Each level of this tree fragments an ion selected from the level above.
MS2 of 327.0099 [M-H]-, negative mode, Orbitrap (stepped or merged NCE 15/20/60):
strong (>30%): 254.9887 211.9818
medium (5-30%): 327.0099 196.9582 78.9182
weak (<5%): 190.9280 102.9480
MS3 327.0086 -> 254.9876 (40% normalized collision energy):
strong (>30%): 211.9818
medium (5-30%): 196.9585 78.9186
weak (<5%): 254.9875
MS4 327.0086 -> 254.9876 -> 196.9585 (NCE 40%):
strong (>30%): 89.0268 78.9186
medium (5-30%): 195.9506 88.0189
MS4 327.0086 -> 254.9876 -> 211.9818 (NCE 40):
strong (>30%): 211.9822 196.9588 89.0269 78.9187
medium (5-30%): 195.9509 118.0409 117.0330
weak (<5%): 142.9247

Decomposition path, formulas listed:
C11H12BrN4O3- -(C3H4O2)-> C8H8BrN4O- -(CHNO)-> C7H7BrN3-
{"formula": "C11H13BrN4O3", "smiles": "CC(C)c1nn2cnn(CCC(=O)O)c(=O)c2c1Br", "name": "3-[3-bromo-4-oxo-2-(propan-2-yl)pyrazolo[1,5-d][1,2,4]triazin-5(4H)-yl]propanoic acid"}
